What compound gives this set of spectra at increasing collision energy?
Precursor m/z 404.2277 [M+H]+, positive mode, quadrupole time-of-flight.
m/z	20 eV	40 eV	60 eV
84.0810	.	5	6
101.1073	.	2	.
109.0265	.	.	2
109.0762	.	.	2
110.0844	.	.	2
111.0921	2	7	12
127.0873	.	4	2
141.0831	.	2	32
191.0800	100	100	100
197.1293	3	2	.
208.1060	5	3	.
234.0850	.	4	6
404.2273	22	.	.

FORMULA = C18H28F3N5O2
SMILES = Cc1nn(C)c(C)c1C(NC(=O)NC1CCN(C(=O)C(C)C)CC1)C(F)(F)F
